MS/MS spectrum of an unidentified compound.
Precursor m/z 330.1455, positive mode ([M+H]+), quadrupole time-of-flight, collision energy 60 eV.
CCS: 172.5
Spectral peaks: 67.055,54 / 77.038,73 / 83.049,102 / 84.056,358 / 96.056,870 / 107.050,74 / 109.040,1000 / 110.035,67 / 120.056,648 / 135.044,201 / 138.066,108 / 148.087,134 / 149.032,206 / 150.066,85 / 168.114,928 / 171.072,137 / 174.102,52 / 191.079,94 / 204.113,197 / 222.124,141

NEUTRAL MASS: 329.1376
PRECURSOR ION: C17H20N3O4+
FRAGMENTS: 149.032 C7H5N2O2+; 148.087 C8H10N3+; 138.066 C6H8N3O+; 135.044 C8H7O2+; 120.056 C6H6N3+; 109.040 C5H5N2O+; 96.056 C4H6N3+; 84.056 C3H6N3+
FORMULA: C17H19N3O4
RDBE: 10
GROUPS: amide, benzene ring, pyrazole
SMILES: O=C(Nc1ccnn1CC1CCOC1)C1COc2ccccc2O1
NAME: N-{1-[(oxolan-3-yl)methyl]-1H-pyrazol-5-yl}-2,3-dihydro-1,4-benzodioxine-2-carboxamide
